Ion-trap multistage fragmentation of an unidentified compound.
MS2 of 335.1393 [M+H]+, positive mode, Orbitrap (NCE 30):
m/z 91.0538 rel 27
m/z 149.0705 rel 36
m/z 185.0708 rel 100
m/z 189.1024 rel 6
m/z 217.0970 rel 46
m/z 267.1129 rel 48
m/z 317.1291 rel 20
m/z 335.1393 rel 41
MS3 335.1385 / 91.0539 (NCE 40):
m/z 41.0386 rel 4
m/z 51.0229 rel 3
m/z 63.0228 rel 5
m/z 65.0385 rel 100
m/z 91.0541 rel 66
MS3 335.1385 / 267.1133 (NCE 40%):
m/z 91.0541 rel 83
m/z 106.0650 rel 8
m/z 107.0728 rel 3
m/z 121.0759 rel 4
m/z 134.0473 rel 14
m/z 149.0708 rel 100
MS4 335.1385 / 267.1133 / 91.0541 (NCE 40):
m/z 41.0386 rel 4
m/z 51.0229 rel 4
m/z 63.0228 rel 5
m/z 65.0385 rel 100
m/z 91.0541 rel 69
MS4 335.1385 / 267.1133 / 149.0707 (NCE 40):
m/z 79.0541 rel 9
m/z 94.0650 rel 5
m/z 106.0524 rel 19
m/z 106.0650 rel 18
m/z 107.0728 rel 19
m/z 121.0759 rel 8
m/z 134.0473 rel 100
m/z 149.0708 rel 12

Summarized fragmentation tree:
C20H19N2O3+, minus C13H12N2O3 gives C7H7+
C20H19N2O3+, minus C4H4O gives C16H15N2O2+, minus C9H8N2O2 gives C7H7+
C20H19N2O3+, minus C4H4O gives C16H15N2O2+, minus C8H6O gives C8H9N2O+
Write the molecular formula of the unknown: C20H18N2O3
Compound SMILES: N(C(=O)c1ccco1)c1ccc(C)c(NC(=O)Cc2ccccc2)c1
